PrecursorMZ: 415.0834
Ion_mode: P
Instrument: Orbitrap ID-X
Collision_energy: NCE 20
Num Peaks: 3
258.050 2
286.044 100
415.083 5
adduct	[M+H]+
formula	C20H13F3N4OS
fragments	286.044 C14H9FN3OS+
rdbe	15
smiles	c1cc(-c2cc3c(SCC(=O)Nc4ccc(F)cc4F)nccn3n2)ccc1F
name	N-(2,4-difluorophenyl)-2-{[2-(4-fluorophenyl)pyrazolo[1,5-a]pyrazin-4-yl]sulfanyl}acetamide
